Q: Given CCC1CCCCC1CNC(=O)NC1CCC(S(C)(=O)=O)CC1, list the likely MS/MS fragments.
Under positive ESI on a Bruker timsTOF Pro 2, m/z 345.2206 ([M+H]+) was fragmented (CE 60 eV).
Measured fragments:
62.9901 : 4.5 (CH3OS+)
77.0388 : 6.0 (C6H5+)
79.0544 : 31.8 (C6H7+)
81.0006 : 32.7 (CH5O2S+)
81.0700 : 100.0 (C6H9+)
83.0857 : 3.7 (C6H11+)
93.0336 : 6.3 (C6H5O+)
121.0288 : 32.3
CCS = 187.9
